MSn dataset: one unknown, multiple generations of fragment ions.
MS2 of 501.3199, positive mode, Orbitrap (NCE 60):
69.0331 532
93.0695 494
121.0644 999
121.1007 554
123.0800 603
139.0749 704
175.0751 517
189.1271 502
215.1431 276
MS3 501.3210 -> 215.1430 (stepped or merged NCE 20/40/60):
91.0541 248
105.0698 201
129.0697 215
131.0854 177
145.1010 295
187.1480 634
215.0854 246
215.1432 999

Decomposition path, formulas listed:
C30H45O6+ -(C15H26O5)-> C15H19O+
adduct: [M+H-H2O]+
formula: C30H46O7
class: Lipids and lipid-like molecules > Prenol lipids
name: Ganoderic Acid C2
smiles: CC(CC(=O)CC(C)C1CC(O)C2(C)C3=C(C(=O)CC12C)C1(C)CCC(O)C(C)(C)C1CC3O)C(=O)O
